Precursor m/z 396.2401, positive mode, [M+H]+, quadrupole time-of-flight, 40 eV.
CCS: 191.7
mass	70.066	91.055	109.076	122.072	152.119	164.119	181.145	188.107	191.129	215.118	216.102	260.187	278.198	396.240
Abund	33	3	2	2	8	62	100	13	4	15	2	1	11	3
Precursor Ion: C22H30N5O2+
Fragments: 215.118 C13H15N2O+, 188.107 C12H14NO+, 181.145 C9H17N4+, 164.119 C9H14N3+, 70.066 C4H8N+
Diagnostic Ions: 91.055 = benzyl/tropylium, 70.066 = pyrrolinium (proline/pyrrolidine immonium)
Formula: C22H29N5O2
Rdbe: 11
Smiles: O=C(NCCc1nnc2n1CCCCC2)C1CCCN1C(=O)Cc1ccccc1
